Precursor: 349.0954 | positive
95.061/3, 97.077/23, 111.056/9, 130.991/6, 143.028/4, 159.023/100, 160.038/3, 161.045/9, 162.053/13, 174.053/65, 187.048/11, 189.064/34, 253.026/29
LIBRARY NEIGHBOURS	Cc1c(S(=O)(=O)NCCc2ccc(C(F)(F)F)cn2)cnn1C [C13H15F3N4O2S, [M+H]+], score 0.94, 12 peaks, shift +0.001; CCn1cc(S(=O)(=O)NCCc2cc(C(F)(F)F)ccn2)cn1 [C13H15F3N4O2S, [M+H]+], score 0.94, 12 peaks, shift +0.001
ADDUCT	[M+H]+
CANDIDATE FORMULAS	C12H18Cl2N6O2 (+3.7 ppm), C13H15F3N4O2S (+3.9 ppm), C10H19F3N4O2S2 (-5.8 ppm); 109 CHNOPSFCl formulas within 10 ppm
FORMULA	C13H15F3N4O2S
FRAGMENTS	253.026 C8H8F3N2O2S+, 189.064 C8H8F3N2+, 174.053 C8H7F3N+, 162.053 C7H7F3N+, 97.077 C5H9N2+
SMILES	FC(F)(F)c1ccc(CCNS(=O)(=O)c2cnn(CC)c2)nc1
NAME	1-ethyl-N-{2-[5-(trifluoromethyl)pyridin-2-yl]ethyl}-1H-pyrazole-4-sulfonamide
INSTRUMENT	Bruker timsTOF Pro 2
COLLISION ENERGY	40 eV
